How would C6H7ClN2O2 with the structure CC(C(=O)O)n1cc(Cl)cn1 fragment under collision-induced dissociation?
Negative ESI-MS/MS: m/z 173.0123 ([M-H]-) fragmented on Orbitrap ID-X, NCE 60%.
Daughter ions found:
s (> 30 %): 100.9907
m (5–30 %): 65.0140 66.0344 73.9797
